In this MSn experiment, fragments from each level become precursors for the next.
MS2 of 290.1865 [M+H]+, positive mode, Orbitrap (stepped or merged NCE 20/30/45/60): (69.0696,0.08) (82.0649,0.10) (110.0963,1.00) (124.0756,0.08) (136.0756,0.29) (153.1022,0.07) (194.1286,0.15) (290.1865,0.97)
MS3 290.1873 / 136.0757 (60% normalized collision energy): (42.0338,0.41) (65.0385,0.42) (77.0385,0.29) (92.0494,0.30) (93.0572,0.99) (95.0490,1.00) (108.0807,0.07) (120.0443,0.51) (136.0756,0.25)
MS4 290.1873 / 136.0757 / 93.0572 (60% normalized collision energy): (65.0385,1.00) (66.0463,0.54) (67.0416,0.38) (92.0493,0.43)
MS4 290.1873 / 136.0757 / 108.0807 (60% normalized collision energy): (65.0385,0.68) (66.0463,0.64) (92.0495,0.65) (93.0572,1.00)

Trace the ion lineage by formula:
C16H24N3O2+, minus C8H14N2O gives C8H10NO+, minus C2H3O gives C6H7N+
C16H24N3O2+, minus C8H14N2O gives C8H10NO+, minus CO gives C7H10N+
Molecular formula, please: C16H23N3O2. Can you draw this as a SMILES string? COc1cc(CCNC(=O)C23CCCC2NCC3)ccn1.
